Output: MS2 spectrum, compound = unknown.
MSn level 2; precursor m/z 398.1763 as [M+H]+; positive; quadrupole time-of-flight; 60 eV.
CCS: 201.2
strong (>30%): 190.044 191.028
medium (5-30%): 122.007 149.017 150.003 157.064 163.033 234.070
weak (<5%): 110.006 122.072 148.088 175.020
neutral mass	397.1685
precursor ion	C19H24N7OS+
fragments	234.070 C11H12N3OS+; 191.028 C9H7N2OS+; 190.044 C9H8N3S+; 163.033 C8H7N2S+; 149.017 C7H5N2S+; 148.088 C8H10N3+
formula	C19H23N7OS
rdbe	12
groups	amide, tertiary amine, aniline nitrogen, piperazine, thiophene, pyrazole, pyrimidine
smiles	Cn1cc(C(=O)NCCN2CCN(c3ncccn3)CC2)c(-c2cccs2)n1
